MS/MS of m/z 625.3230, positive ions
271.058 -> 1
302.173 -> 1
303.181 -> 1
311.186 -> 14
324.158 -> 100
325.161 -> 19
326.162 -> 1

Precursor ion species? [2M+Na]+. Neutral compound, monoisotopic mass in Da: 301.1678. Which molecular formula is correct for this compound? C18H23NO3. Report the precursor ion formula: C36H46N2NaO6+. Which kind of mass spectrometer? Bruker timsTOF Pro 2. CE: 40 eV. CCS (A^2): 238.0.
